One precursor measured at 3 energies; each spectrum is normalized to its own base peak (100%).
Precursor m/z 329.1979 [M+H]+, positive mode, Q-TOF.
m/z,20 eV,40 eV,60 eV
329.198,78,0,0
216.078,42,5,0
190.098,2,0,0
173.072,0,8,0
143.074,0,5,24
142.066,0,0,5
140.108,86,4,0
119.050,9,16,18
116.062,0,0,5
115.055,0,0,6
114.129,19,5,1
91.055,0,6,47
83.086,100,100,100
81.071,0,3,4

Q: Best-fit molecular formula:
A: C18H24N4O2
Q: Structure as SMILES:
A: Cc1ccccc1-c1nc(CNC(=O)N(C)CC2CCCC2)no1
